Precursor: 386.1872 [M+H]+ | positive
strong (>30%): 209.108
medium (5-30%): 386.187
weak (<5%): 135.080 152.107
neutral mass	385.1802
formula	C21H24FN3O3
fragments	209.108 C11H14FN2O+; 135.080 C9H11O+
smiles	COc1ccc(CCNC(=O)NCC2CC(=O)N(c3ccc(F)cc3)C2)cc1
instrument	Orbitrap ID-X
collision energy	NCE 15
